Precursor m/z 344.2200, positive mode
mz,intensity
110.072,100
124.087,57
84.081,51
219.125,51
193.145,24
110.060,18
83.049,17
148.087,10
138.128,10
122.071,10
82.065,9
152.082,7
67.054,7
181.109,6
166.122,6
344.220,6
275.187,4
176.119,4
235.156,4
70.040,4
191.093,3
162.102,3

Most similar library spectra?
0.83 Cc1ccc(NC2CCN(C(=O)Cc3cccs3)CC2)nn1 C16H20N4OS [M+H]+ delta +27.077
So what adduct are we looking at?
[M+H]+
What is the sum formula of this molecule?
C17H25N7O
Fragment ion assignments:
219.125 C11H15N4O+; 193.145 C10H17N4+; 124.087 C6H10N3+; 110.072 C5H8N3+; 84.081 C5H10N+
Which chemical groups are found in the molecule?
amide; piperidine
Common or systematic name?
3-methyl-1-{4-[methyl(pyridazin-3-yl)amino]piperidin-1-yl}-2-(1H-1,2,4-triazol-1-yl)butan-1-one
SMILES:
N1(C(=O)C(C(C)C)n2cncn2)CCC(N(C)c2cccnn2)CC1
MS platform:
Bruker timsTOF Pro 2
Energy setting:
40 eV
Collision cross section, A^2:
176.7
